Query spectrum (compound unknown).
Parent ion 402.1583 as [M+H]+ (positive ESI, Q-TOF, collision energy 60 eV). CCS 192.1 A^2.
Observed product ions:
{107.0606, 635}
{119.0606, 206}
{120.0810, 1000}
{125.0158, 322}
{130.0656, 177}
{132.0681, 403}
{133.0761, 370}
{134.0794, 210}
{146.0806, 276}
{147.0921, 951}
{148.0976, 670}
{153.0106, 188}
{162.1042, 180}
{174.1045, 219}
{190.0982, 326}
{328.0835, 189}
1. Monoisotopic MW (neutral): 401.1506
2. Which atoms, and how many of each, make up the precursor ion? C21H25ClN3O3+
3. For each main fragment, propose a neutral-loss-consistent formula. 190.0982 C10H12N3O+; 147.0921 C9H11N2+; 133.0761 C8H9N2+; 132.0681 C8H8N2+; 125.0158 C7H6Cl+; 120.0810 C8H10N+; 119.0606 C7H7N2+; 107.0606 C6H7N2+
4. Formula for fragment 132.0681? C8H8N2+
5. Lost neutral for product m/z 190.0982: C11H13ClO2
6. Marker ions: 125.0158 = chlorobenzyl
7. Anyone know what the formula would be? C21H24ClN3O3
8. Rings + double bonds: 11
9. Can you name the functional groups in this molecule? amide; benzene ring; pyridine; morpholine; aryl chloride
10. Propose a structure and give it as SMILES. CC1CN(c2ccc(CNC(=O)C3Cc4cc(Cl)ccc4O3)cn2)CC(C)O1
